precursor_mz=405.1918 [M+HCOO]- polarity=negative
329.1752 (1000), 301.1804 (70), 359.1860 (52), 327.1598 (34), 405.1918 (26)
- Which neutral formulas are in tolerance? C21H28O5 (-0.2 ppm), C14H28N6O3S (-2.1 ppm), C22H32S2 (-2.6 ppm), C18H29FO6 (-3.4 ppm), C12H27F3N6OS (+4.7 ppm); 25 CHNOPSFCl formulas within 5 ppm
- Proposed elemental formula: C21H28O5
- Based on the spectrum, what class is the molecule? Steroids and steroid derivatives / Hydroxysteroids
- SMILES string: CC12CCC(=O)C=C1CCC1C2C(=O)CC2(C)C1CCC2(O)C(=O)CO
- Best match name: cortisone
- Typical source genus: Homo
- Instrument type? Orbitrap ID-X
- Which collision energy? 15% (normalized)
